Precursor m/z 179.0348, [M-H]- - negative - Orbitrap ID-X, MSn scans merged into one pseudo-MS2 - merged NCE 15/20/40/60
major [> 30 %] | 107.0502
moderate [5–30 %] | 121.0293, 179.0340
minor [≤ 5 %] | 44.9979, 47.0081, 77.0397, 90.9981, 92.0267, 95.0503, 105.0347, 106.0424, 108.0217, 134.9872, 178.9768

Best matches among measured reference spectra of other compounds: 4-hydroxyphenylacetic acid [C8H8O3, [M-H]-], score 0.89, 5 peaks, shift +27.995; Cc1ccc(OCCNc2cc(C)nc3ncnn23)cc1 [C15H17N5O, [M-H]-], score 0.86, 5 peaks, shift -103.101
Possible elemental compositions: C7H10F2OS (+0.2 ppm), C9H8O4 (-1.0 ppm), C4H9ClN4O2 (+3.7 ppm)
Best-fit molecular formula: C9H8O4
What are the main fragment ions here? 107.0502 C7H7O-; 106.0424 C7H6O-; 44.9979 CHO2-
Which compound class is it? Benzenoids > Benzene and substituted derivatives
Resolved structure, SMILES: O=C(O)C(O)=Cc1ccc(O)cc1
Title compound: 2-Hydroxy-3-(4-hydroxy-phenyl)-propenoic acid
Known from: Haliclona cymaeformis, Ceratodictyon spongiosum
